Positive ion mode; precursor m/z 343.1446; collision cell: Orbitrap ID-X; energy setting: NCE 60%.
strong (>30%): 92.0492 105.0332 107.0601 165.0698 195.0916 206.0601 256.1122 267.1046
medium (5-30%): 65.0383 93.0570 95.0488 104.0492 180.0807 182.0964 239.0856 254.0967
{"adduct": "[M+H]+", "candidate_formulas": "C17H21F3N2S (-1.3 ppm), C22H18N2O2 (+1.4 ppm), C10H21F2N6O3P (-2.2 ppm); 35 CHNOPSFCl formulas within 5 ppm", "formula": "C22H18N2O2", "name": "2-methyl-4,6,6-triphenyl-4H-1,3,4-oxadiazin-5(6H)-one", "smiles": "CC1=NN(c2ccccc2)C(=O)C(c2ccccc2)(c2ccccc2)O1"}
